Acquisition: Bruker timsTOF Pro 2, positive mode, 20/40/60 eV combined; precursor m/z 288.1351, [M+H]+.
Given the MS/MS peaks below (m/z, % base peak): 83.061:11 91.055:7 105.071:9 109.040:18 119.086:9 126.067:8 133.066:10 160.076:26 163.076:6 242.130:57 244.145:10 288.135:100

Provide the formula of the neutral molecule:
C15H17N3O3
Structure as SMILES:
Cc1cc(C)cc(C(NC(=O)c2ccnn2C)C(=O)O)c1
Which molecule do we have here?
2-(3,5-dimethylphenyl)-2-[(1-methyl-1H-pyrazol-5-yl)formamido]acetic acid
